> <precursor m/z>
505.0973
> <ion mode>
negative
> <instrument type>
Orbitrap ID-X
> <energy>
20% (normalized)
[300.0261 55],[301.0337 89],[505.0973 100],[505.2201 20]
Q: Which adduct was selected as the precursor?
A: [M-H]-
Q: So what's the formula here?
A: C23H22O13
Q: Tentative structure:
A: CC(=O)OCC1OC(Oc2c(-c3ccc(O)c(O)c3)oc3cc(O)cc(O)c3c2=O)C(O)C(O)C1O
Q: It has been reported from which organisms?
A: Morus alba, Consolida oliveriana and others
